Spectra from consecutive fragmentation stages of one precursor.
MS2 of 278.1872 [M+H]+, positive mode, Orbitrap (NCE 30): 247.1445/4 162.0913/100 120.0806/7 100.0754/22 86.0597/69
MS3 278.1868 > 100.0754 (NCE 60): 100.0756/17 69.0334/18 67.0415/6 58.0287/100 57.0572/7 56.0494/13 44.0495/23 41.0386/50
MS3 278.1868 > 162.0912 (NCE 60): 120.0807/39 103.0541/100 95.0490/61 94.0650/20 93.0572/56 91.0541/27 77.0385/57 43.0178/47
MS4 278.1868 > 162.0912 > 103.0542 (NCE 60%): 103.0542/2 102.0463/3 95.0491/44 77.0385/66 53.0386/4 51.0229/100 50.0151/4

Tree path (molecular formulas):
C15H24N3O2+ -(C10H14N2O)-> C5H10NO+
C15H24N3O2+ -(C5H12N2O)-> C10H12NO+ -(C2H5NO)-> C8H7+
{"formula": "C15H23N3O2", "smiles": "CNCCCC(=O)NC(C)c1cccc(NC(C)=O)c1"}
